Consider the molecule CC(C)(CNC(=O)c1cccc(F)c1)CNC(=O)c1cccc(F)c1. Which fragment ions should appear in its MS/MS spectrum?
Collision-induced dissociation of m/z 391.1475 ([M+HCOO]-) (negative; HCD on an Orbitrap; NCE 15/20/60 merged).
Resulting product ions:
major [over 30%]:
345.1418 [C19H19F2N2O2-]
moderate [5 to 30%]:
41.9980 [CNO-],44.9977,95.0296 [C6H4F-],138.0352
minor [up to 5%]:
192.0820
